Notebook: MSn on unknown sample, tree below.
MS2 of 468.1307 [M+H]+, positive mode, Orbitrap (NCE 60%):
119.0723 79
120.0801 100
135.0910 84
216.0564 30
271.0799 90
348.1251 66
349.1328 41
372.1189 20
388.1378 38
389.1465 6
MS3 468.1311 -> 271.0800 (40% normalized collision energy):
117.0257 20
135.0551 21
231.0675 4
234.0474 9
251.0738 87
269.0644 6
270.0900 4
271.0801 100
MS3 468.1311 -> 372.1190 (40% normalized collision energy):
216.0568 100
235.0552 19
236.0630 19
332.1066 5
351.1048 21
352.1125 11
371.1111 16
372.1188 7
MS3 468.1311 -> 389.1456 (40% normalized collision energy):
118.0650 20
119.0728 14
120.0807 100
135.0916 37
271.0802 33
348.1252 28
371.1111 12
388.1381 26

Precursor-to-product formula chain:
C20H21F3N5O3S+ -(C9H11NO2S)-> C11H10F3N4O+
C20H21F3N5O3S+ -(CH3O2S)-> C19H18F3N5O+
What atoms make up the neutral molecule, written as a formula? C20H20F3N5O3S. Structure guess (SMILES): CN(c1cccc(CNc2nc(Nc3ccc(O)cc3)ncc2C(F)(F)F)c1)S(C)(=O)=O.
